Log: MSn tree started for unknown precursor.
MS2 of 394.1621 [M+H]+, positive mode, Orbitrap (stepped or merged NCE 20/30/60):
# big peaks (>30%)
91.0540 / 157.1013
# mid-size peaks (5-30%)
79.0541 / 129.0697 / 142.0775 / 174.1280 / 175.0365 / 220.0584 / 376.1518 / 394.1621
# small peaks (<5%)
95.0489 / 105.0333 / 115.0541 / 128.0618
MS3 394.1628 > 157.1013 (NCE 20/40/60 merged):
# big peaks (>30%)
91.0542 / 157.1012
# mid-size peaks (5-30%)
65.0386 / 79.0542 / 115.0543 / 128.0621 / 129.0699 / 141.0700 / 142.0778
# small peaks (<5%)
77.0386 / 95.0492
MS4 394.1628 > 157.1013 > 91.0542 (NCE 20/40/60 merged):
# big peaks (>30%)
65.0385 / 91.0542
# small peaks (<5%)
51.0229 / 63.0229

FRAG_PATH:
C21H23F3NO3+ -(C9H10F3NO3)-> C12H13+ -(C5H6)-> C7H7+
1. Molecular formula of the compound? C21H22F3NO3
2. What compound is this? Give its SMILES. O=C(Cc1ccc(OC(F)(F)F)cc1)NC1CCC(O)(c2ccccc2)CC1
